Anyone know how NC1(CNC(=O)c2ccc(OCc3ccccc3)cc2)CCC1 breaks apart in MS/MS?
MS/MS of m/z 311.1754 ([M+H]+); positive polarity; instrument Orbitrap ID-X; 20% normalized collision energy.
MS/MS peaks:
[84.0807,128] [C5H10N+]  [91.0543,166] [C7H7+]  [211.0755,1000] [C14H11O2+]  [294.1491,582] [C19H20NO2+]  [311.1757,281] [C19H23N2O2+]
